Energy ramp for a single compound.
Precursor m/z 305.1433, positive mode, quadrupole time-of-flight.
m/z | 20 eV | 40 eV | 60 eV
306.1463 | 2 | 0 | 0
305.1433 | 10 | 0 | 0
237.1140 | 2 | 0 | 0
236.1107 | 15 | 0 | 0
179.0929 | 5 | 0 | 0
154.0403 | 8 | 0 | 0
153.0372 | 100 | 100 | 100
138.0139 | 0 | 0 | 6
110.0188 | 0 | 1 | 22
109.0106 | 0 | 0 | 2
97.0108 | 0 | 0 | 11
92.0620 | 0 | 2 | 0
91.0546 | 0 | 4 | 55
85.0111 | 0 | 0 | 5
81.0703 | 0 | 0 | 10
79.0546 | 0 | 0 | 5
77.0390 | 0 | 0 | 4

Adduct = [M+H]+
Fragments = 236.1107 C13H18NOS+; 153.0372 C8H9OS+; 110.0188 C6H6S+; 97.0108 C5H5S+
Formula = C15H20N4OS
Smiles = CCc1cc(C(=O)N2CCCC(n3cncn3)C2)sc1C
